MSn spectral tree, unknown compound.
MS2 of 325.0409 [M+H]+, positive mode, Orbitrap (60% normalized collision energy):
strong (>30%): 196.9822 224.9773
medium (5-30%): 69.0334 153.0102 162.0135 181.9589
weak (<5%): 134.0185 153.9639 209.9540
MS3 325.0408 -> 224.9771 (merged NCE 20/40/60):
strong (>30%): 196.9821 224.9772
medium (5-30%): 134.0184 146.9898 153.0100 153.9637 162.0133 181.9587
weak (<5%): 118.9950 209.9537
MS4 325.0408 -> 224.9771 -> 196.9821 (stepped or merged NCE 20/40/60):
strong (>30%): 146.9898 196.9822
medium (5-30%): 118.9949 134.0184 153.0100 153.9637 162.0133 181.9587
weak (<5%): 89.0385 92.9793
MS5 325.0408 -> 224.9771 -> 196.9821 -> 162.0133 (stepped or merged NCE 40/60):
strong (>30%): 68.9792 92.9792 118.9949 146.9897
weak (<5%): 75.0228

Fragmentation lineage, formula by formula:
C14H14ClN2O3S+ -(C4H8N2O)-> C10H6ClO2S+ -(CO)-> C9H6ClOS+ -(Cl)-> C9H6OS+
Formula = C14H13ClN2O3S
Class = 1-benzothiophenes
Name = 3-chloro-N'-(cyclopropylcarbonyl)-6-methoxy-1-benzothiophene-2-carbohydrazide
Smiles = COc1ccc2c(Cl)c(C(=O)NNC(=O)C3CC3)sc2c1
